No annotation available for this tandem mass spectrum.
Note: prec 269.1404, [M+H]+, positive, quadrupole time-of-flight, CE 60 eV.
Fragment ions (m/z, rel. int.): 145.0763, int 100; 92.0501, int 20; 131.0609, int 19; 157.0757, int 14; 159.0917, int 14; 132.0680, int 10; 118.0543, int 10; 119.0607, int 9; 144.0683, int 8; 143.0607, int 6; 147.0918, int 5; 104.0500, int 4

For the [M+H]+ case the neutral comes to 269.1404 - 1.0073 = 268.1331 Da.
Formula: C15H16N4O, +2.7 ppm, RDBE 10 (one of 18 candidates at 10 ppm).
Diagnostic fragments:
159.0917 C10H11N2+, loss of C5H6N2O
157.0757 C10H9N2+, loss of C5H8N2O
145.0763 C9H9N2+, loss of C6H8N2O
132.0680 C8H8N2+, loss of C7H9N2O
131.0609 C8H7N2+, loss of C7H10N2O
Product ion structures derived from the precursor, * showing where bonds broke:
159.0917 *Cn1c(CC)nc2ccccc21
157.0757 *Cn1c(CC)nc2ccccc21
145.0763 *n1c(CC)nc2ccccc21
With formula C15H16N4O, the structure that explains the spectrum is CCc1nc2ccccc2n1Cc1noc(C2CC2)n1.
